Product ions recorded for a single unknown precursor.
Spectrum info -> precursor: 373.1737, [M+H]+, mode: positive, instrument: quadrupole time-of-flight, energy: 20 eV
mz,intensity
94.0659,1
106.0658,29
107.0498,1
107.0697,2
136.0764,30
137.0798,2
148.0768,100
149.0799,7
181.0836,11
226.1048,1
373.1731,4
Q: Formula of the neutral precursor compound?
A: C21H22F2N2O2
Q: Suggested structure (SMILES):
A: CC(=O)Nc1ccc(CNC(=O)C2(c3cc(F)cc(F)c3)CCCC2)cc1
